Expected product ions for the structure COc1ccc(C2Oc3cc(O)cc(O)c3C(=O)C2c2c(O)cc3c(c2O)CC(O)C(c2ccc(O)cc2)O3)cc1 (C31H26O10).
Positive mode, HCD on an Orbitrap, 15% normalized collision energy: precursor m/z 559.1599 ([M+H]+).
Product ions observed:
**Dominant [>30%]** 153.0185	423.1082	435.1083
**Intermediate [5-30%]** 271.0973	297.0767	407.1499	245.0813	433.1289
